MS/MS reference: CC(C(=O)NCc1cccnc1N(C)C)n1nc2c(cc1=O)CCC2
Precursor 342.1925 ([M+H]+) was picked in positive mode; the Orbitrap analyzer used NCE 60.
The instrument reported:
major	135.091 [C8H11N2+], 163.086 [C9H11N2O+]
moderate	110.060, 123.091 [C7H11N2+]
minor	65.038, 92.049 [C6H6N+], 94.065 [C6H8N+], 108.080, 118.065 [C8H8N+], 137.071 [C7H9N2O+], 191.082 [C10H11N2O2+]
